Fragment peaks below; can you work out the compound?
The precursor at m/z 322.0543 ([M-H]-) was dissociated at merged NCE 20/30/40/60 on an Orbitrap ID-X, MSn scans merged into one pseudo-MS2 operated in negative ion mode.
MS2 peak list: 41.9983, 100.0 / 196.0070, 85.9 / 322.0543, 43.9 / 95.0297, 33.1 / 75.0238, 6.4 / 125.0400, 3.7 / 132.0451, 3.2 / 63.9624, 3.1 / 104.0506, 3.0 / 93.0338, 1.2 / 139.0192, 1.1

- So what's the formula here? C15H14FNO4S
- SMILES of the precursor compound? Cc1ccc(S(=O)(=O)NC(=O)OCc2ccccc2F)cc1
- Chemical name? 2-fluorobenzyl (4-methylphenyl)sulfonylcarbamate
